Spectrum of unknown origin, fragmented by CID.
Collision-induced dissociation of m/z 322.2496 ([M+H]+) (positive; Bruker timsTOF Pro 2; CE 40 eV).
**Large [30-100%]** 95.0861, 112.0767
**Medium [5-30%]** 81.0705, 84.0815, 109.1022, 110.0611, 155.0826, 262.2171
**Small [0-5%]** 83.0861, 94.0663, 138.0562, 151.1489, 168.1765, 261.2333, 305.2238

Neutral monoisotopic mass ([M+H]+): 322.2496 - 1.0073 = 321.2423 Da
Searched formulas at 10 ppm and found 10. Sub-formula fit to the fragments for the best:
C11H31N9S 0.0 ppm, 32%
C18H31N3O2 +2.2 ppm, 88%
C11H28FN9O +7.0 ppm, 87%
C13H29F2N7 -9.1 ppm, 39%
Under C18H31N3O2, m/z 155.0826 reads as C7H11N2O2+; under C11H28FN9O it has no valid formula.
Scoring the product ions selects C18H31N3O2 (mass error +2.2 ppm, RDBE 5).
Fragment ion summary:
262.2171 C17H28NO+, loss of CH4N2O
155.0826 C7H11N2O2+, loss of C11H21N
151.1489 C11H19+, loss of C7H13N3O2
112.0767 C6H10NO+, loss of C12H22N2O
110.0611 C6H8NO+, loss of C12H24N2O
109.1022 C8H13+, loss of C10H19N3O2
95.0861 C7H11+, loss of C11H21N3O2
84.0815 C5H10N+, loss of C13H22N2O2; tetrahydropyridinium (piperidine type)
81.0705 C6H9+, loss of C12H23N3O2
Substructure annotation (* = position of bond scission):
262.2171 *CCC(CC*)C(=O)NC1CCC2(CCCCC2)CC1
155.0826 *C(=O)C1CCN(C(N)=O)CC1
151.1489 *C1CCC2(CCCCC2)CC1
84.0815 *C1CCN(*)CC1
Record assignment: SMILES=NC(=O)N1CCC(C(=O)NC2CCC3(CCCCC3)CC2)CC1; formula=C18H31N3O2
